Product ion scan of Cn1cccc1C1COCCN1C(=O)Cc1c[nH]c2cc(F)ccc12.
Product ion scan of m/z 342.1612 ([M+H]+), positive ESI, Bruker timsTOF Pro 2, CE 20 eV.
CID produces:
strong (>30%): 86.061 [C4H8NO+] 219.093 [C12H12FN2O+] 261.103 [C14H14FN2O2+]
medium (5-30%): 124.076 [C7H10NO+] 148.056 [C9H7FN+] 342.161 [C19H21FN3O2+]
weak (<5%): 243.095 [C14H12FN2O+]
Ion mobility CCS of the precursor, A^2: 268.9
